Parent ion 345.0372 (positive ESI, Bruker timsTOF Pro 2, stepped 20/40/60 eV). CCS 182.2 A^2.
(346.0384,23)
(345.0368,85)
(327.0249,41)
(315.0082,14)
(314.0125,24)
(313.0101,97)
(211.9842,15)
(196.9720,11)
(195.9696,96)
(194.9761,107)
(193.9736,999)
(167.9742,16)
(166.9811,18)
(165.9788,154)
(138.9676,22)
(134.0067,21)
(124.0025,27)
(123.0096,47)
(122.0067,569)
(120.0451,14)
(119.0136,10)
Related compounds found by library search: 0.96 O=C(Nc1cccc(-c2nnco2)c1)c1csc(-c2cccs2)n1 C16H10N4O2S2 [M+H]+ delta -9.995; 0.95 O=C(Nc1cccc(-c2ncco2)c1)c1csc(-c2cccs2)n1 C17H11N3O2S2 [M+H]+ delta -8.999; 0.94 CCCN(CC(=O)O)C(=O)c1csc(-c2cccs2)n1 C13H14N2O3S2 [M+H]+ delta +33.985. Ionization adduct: [M+H]+. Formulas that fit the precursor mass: C16H12N2O3S2 (+2.9 ppm), C17H13O4PS (+7.9 ppm), C15H11F3O4S (-9.0 ppm); 142 CHNOPSFCl formulas within 10 ppm. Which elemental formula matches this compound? C16H12N2O3S2. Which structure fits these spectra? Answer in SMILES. c1(C(=O)OC)cccc(NC(=O)c2csc(-c3cccs3)n2)c1.
